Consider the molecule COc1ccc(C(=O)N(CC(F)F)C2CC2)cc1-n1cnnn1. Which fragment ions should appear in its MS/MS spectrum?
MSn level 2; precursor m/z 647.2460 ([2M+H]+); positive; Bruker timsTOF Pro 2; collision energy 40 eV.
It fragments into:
[147.0558;6  148.0555;6  175.0507;100  203.0564;2  324.1270;79]
